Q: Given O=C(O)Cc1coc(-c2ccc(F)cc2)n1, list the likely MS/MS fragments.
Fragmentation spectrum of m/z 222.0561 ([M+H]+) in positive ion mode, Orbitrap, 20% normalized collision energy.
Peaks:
Dominant	176.051
Intermediate	222.056 148.056 121.045
